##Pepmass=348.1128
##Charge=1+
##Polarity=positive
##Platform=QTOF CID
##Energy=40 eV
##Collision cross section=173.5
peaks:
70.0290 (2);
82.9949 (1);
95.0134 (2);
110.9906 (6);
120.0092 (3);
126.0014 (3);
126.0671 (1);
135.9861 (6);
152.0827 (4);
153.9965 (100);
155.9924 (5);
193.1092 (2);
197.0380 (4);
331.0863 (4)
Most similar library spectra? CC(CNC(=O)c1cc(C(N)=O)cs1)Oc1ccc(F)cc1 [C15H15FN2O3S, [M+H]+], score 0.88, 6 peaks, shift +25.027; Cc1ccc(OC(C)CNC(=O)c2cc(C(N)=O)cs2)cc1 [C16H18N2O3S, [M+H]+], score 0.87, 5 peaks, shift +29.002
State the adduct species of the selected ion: [M+H]+
Formulas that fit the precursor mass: C15H14F5N3O (-0.5 ppm), C15H17N5O3S (+0.9 ppm), C11H20ClF2N3O5 (-1.2 ppm); 81 CHNOPSFCl formulas within 10 ppm
What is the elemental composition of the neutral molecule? C15H17N5O3S
Identify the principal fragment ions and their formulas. 331.0863 C15H15N4O3S+; 197.0380 C8H9N2O2S+; 153.9965 C6H4NO2S+; 135.9861 C6H2NOS+; 110.9906 C5H3OS+
Which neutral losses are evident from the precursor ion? H3N (ammonia) to 331.0863
Rings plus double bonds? 10
Assigned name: 5-[4-(4-methoxypyrimidin-2-yl)piperazine-1-carbonyl]thiophene-3-carboxamide
Molecular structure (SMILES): COc1ccnc(N2CCN(C(=O)c3cc(C(N)=O)cs3)CC2)n1
